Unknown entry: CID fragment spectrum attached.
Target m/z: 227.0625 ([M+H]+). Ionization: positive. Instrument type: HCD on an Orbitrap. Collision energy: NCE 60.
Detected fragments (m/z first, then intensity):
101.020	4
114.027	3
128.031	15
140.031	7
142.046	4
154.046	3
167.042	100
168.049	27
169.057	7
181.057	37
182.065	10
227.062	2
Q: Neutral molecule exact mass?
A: 226.0554
Q: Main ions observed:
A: 182.065 C9H8F2N2+, 181.057 C9H7F2N2+, 169.057 C8H7F2N2+, 168.049 C8H6F2N2+, 167.042 C8H5F2N2+
Q: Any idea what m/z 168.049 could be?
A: C8H6F2N2+
Q: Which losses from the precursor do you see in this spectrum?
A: CH2O2 (formic acid (or H2O + CO)) to 181.057, C2H4O2 (acetic acid) to 167.042
Q: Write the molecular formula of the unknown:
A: C10H8F2N2O2
Q: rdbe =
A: 7
Q: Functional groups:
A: carboxylic acid; benzene ring; imidazole; aryl fluoride
Q: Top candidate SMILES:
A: Cc1nc2cc(F)c(F)cc2n1CC(=O)O
